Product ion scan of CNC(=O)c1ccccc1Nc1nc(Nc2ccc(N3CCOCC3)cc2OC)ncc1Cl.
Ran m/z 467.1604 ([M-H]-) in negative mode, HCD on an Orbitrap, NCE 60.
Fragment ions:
[217.0847,100]; [415.1511,57] <C22H19N6O3->; [451.1272,54] <C22H20ClN6O3->; [259.0379,33]; [223.0616,26] <C12H7N4O->; [145.0402,23]; [399.1550,20] <C22H19N6O2->; [420.0847,19] <C21H15ClN5O3->; [146.9606,19]
